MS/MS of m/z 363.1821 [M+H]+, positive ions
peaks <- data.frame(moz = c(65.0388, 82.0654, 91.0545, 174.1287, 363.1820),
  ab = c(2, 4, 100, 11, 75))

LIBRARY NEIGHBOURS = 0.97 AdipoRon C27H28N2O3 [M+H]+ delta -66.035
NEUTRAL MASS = 362.1743
CANDIDATE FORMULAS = C15H28Cl2N6 (-1.2 ppm), C21H22N4O2 (+1.5 ppm), C16H30F4S2 (+6.4 ppm); 68 CHNOPSFCl formulas within 10 ppm
FORMULA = C21H22N4O2
PRECURSOR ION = C21H23N4O2+
DIAGNOSTIC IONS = 91.0545 = benzyl/tropylium
SMILES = O=C(NC1CCN(Cc2ccccc2)CC1)c1cc(-c2cccnc2)on1
NAME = N-(1-benzylpiperidin-4-yl)-5-(pyridin-3-yl)-1,2-oxazole-3-carboxamide
INSTRUMENT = Bruker timsTOF Pro 2
COLLISION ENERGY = 20/40/60 eV combined
CCS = 193.5
